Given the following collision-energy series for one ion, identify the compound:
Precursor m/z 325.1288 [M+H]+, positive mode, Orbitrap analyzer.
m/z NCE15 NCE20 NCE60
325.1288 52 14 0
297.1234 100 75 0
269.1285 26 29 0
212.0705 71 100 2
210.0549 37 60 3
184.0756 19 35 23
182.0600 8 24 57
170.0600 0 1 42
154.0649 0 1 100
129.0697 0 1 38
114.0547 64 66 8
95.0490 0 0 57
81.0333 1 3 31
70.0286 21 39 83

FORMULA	C17H16N4O3
SMILES	O=C(c1nnn(-c2ccccc2)c1-c1ccco1)N1CCOCC1
